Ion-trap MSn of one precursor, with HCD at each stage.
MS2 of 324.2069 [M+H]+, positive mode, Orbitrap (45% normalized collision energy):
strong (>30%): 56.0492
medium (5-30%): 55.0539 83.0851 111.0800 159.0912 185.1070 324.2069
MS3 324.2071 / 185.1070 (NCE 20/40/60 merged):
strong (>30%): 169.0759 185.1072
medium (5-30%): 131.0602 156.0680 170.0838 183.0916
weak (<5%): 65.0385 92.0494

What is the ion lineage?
C20H26N3O+, minus C8H13NO gives C12H13N2+
1. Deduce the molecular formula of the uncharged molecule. C20H25N3O
2. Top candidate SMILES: O=C(CC1CCCC1)N1CC(n2c(C3CC3)nc3ccccc32)C1
